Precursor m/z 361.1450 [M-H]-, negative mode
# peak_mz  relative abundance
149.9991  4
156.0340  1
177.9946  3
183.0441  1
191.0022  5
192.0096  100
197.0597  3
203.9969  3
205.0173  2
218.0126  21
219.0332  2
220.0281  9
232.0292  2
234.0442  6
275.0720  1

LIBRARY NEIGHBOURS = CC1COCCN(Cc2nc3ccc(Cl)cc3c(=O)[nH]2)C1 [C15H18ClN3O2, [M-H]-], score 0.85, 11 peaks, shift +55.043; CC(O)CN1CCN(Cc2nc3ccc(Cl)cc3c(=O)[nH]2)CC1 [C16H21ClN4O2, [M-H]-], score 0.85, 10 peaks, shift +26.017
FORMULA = C18H23ClN4O2
FRAGMENTS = 234.0442 C11H9ClN3O-; 220.0281 C10H7ClN3O-; 218.0126 C10H5ClN3O-
NAME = 6-chloro-2-{[4-(2,2-dimethylpropanoyl)piperazin-1-yl]methyl}-3,4-dihydroquinazolin-4-one
SMILES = CC(C)(C)C(=O)N1CCN(Cc2nc3ccc(Cl)cc3c(=O)[nH]2)CC1
INSTRUMENT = Bruker timsTOF Pro 2
COLLISION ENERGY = 60 eV
CCS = 194.1
